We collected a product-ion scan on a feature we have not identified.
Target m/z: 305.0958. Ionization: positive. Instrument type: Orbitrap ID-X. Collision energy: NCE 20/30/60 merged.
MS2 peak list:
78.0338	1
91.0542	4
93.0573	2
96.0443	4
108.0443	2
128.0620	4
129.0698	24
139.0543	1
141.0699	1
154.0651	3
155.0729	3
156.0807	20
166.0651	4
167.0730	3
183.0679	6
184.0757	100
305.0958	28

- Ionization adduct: [M+H]+
- Molecular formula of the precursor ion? C15H17N2O3S+
- What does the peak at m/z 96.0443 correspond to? C5H6NO+
- Neutral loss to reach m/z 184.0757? C3H7NO2S
- Which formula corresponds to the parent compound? C15H16N2O3S
- Structure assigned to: N-[(2-PHENOXYPYRIDIN-3-YL)METHYL]CYCLOPROPANESULFONAMIDE
- Predicted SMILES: c1(CNS(=O)(=O)C2CC2)cccnc1Oc1ccccc1
